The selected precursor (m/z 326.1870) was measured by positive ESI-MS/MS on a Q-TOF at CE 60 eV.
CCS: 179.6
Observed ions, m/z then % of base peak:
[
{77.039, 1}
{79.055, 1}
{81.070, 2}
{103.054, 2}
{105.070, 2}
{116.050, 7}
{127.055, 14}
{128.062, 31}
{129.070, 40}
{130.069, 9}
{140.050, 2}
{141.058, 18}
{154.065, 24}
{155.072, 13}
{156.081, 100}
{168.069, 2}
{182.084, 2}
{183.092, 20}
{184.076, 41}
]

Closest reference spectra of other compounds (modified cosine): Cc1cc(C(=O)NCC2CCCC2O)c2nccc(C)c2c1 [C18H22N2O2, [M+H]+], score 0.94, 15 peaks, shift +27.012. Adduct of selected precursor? [M+H]+. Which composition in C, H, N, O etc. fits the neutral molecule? C19H23N3O2. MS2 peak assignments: 184.076 C12H10NO+, 156.081 C11H10N+, 154.065 C11H8N+. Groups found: amide, benzene ring, pyridine. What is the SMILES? Cc1cc(C(=O)NC2CCC(C(N)=O)CC2)c2nccc(C)c2c1.
